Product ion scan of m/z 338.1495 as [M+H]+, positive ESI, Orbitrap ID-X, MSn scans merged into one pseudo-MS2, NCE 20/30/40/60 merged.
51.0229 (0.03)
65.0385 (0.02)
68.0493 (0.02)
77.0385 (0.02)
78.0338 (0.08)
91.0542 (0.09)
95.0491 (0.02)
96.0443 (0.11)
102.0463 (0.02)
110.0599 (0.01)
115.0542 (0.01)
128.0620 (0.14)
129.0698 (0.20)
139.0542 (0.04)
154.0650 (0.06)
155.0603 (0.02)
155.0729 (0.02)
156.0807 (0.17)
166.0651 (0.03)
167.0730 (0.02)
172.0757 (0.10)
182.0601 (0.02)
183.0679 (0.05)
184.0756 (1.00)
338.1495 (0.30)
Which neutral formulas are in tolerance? C19H19N3O3 (-1.2 ppm), C14H28ClN3S2 (+2.7 ppm), C19H22ClF2N (+4.0 ppm), C13H25Cl2N5O (-4.1 ppm); 24 CHNOPSFCl formulas within 5 ppm. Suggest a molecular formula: C19H19N3O3. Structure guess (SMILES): Cc1noc(C)c1CC(=O)NCc1cccnc1Oc1ccccc1. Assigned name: 2-(3,5-DIMETHYL-1,2-OXAZOL-4-YL)-N-[(2-PHENOXYPYRIDIN-3-YL)METHYL]ACETAMIDE.
